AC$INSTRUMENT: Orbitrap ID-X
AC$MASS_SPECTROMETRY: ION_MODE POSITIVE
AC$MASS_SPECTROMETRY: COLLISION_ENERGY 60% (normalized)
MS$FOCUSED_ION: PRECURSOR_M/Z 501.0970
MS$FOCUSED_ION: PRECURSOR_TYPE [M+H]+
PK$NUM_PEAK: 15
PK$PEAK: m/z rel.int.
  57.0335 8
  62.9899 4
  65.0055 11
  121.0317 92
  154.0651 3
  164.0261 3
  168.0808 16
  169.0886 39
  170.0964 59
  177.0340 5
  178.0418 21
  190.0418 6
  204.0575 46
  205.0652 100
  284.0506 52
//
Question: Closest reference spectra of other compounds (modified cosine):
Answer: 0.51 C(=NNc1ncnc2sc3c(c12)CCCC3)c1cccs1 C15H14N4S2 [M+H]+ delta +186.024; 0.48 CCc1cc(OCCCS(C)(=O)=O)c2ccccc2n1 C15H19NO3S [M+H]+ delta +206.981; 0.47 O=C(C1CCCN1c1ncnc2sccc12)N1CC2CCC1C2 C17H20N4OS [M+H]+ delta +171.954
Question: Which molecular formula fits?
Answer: C21H20ClF3N4O3S
Question: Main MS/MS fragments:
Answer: 204.0575 C12H11ClN+; 170.0964 C12H12N+; 121.0317 C4H9O2S+
Question: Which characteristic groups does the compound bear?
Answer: sulfone; benzene ring; pyridine; indole; imidazole; trifluoromethyl; aryl chloride
Question: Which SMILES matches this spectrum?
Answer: FC(F)(F)Cn1c(=O)n(Cc2cc3cc(Cl)ccc3n2CCCS(C)(=O)=O)c2cnccc21
Question: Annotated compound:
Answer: Rilematovir
